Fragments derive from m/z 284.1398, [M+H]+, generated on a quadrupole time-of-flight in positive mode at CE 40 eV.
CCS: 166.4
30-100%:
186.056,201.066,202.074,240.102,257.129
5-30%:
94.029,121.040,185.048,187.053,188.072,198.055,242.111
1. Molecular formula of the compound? C16H17N3O2
2. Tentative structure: Cc1ncncc1C(=O)N1CC(C)(C)Oc2ccccc21
